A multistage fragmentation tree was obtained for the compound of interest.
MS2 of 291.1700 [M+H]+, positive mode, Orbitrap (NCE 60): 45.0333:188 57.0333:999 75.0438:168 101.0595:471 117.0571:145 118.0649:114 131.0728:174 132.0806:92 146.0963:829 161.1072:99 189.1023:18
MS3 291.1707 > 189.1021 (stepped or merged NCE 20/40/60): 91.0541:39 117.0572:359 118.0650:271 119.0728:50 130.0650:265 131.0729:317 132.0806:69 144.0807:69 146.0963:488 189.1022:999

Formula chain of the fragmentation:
C16H23N2O3+ -(C5H10O2)-> C11H13N2O+
Formula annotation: C16H22N2O3
Structure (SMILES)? CC1OCCOC1C(=O)N1CCC(c2ccccn2)CC1
